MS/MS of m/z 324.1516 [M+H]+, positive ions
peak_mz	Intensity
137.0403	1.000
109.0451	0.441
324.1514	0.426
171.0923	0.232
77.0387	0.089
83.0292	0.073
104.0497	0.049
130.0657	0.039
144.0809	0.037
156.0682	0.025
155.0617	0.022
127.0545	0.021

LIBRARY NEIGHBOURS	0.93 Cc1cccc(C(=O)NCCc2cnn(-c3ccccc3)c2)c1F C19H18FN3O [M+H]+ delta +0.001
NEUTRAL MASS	323.1434
FORMULA	C19H18FN3O
FRAGMENTS	137.0403 C8H6FO+; 130.0657 C9H8N+; 109.0451 C7H6F+; 104.0497 C7H6N+; 77.0387 C6H5+
DIAGNOSTIC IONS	109.0451 = fluorobenzyl; 77.0387 = phenyl
SMILES	Cc1ccc(C(=O)NCCc2cnn(-c3ccccc3)c2)cc1F
INSTRUMENT	Bruker timsTOF Pro 2
COLLISION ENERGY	20/40/60 eV combined
CCS	178.3
